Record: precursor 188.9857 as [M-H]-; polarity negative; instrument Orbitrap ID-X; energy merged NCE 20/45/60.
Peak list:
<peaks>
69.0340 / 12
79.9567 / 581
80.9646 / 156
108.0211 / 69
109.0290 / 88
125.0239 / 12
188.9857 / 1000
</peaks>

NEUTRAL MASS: 189.9936
FRAGMENTS: 109.0290 C6H5O2-; 108.0211 C6H4O2-; 80.9646 HO3S-; 79.9567 O3S-
DIAGNOSTIC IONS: 79.9567 = SO3 radical anion
FORMULA: C6H6O5S
CLASS: Benzenesulfonic acids and derivatives
SMILES: O=S(=O)(O)c1cc(O)ccc1O
NAME: 2,5-Dihydroxybenzenesulfonic Acid
